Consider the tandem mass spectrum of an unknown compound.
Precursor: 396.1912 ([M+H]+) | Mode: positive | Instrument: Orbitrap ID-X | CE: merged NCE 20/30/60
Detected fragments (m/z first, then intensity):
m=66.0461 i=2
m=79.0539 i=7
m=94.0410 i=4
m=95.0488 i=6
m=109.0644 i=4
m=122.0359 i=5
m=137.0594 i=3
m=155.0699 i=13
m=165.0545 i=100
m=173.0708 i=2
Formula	C22H25N3O4
Name	vesnarinone
Smiles	COc1ccc(C(=O)N2CCN(c3ccc4c(c3)CCC(=O)N4)CC2)cc1OC
